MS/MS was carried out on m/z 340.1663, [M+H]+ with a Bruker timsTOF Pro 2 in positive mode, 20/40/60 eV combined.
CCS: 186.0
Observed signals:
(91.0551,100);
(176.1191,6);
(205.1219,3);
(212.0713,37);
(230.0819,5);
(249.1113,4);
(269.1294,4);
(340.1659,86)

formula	C19H21N3O3
name	4-[5-(benzyloxy)pyridine-2-carbonyl]-1,6-dimethylpiperazin-2-one
smiles	CN1C(=O)CN(C(=O)c2ccc(OCc3ccccc3)cn2)CC1C
